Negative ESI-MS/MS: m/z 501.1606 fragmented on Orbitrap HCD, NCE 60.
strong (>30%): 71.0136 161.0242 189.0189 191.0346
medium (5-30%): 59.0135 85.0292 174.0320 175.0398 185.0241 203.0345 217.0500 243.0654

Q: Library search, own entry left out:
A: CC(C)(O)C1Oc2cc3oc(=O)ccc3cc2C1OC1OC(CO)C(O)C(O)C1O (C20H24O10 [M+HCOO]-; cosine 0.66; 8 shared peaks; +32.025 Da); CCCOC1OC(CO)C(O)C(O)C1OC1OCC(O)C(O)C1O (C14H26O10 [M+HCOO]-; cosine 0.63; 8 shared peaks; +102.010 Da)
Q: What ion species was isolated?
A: [M+HCOO]-
Q: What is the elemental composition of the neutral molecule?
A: C21H28O11
Q: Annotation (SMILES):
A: COc1cc2oc(=O)ccc2cc1C(OC1OC(CO)C(O)C(O)C1O)C(O)C(C)(C)O
